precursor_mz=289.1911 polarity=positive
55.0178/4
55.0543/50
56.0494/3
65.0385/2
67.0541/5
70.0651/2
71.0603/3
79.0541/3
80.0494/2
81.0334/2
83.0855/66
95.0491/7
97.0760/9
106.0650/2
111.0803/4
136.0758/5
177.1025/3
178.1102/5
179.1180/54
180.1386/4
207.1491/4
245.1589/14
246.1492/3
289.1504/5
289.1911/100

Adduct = [M+H-H2O]+
Formula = C17H26N2O3
Fragments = 179.1180 C10H15N2O+, 178.1102 C10H14N2O+, 136.0758 C8H10NO+, 97.0760 C5H9N2+, 95.0491 C6H7O+, 83.0855 C6H11+, 67.0541 C5H7+, 55.0543 C4H7+
Groups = amide, alcohol, tertiary amine, piperazine, furan
Smiles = O=C(C1CCCCC1)N1CCN(CC(O)c2ccco2)CC1
Instrument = Orbitrap ID-X, MSn scans merged into one pseudo-MS2
Collision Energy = stepped or merged NCE 20/30/40/60
